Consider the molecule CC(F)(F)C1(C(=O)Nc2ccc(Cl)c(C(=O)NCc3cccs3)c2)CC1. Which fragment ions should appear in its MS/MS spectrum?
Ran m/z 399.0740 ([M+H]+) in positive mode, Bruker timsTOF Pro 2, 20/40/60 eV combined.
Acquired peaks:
m/z|rel. int.|label
97.011|97|C5H5S+
123.995|6|C6H3ClN+
179.985|41|C8H3ClNO2+
218.037|3|
224.028|5|C11H8ClFNO+
266.038|39|C13H10ClFNO2+
286.045|100|
295.064|2|C14H13ClFN2O2+
379.068|5|C18H17ClFN2O2S+
399.075|3|C18H18ClF2N2O2S+
